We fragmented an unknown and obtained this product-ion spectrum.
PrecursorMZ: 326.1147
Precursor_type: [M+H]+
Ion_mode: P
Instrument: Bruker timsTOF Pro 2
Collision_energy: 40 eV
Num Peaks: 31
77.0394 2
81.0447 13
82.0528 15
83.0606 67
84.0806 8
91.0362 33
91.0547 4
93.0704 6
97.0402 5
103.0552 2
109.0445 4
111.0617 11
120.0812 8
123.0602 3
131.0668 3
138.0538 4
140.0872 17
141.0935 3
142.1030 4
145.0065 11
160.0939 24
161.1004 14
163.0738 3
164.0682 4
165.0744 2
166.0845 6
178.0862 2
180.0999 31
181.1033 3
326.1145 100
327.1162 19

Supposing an [M+H]+ ion, M works out to 326.1147 - 1.0073 = 325.1074 Da.
55 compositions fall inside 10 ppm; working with C12H18F3N3O2S (+0.7 ppm; RDBE 4).
Fragment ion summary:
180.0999 C8H13F3N+, loss of C4H6N2O2S
160.0939 C8H12F2N+, loss of C4H7FN2O2S
140.0872 C8H11FN+, loss of C4H8F2N2O2S
91.0362 C4H5F2+, loss of C8H14FN3O2S
83.0606 C4H7N2+, loss of C8H12F3NO2S
82.0528 C4H6N2+, loss of C8H13F3NO2S
81.0447 C4H5N2+, loss of C8H14F3NO2S
Our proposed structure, Cn1nccc1S(=O)(=O)N1CCC(C(F)(F)F)C(C)(C)C1, matches the formula C12H18F3N3O2S.
